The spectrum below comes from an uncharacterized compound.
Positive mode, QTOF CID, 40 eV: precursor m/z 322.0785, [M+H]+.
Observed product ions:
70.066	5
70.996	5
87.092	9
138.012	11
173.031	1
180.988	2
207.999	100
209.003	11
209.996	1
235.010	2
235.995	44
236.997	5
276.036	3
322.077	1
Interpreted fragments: 235.995 C11H7ClNOS+, 207.999 C10H7ClNS+, 87.092 C4H11N2+. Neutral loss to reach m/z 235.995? C4H10N2. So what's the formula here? C15H16ClN3OS. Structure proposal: NC1CCN(C(=O)Cc2csc(-c3ccccc3Cl)n2)C1. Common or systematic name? 1-[(3S)-3-aminopyrrolidin-1-yl]-2-[2-(2-chlorophenyl)-1,3-thiazol-4-yl]ethan-1-one.
